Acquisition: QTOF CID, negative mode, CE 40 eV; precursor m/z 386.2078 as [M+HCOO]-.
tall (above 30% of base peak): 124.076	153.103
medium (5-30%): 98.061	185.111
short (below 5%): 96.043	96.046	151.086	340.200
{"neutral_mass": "341.2103", "precursor_ion": "C21H28N3O4-", "fragments": "153.103 C8H13N2O-, 124.076 C7H10NO-, 98.061 C5H8NO-", "formula": "C20H27N3O2", "rdbe": "9", "groups": "amide; urea; benzene ring", "smiles": "C(=O)(NCC1(C)Cc2ccccc2C1)N1CC(NC(=O)C2CCC2)C1"}
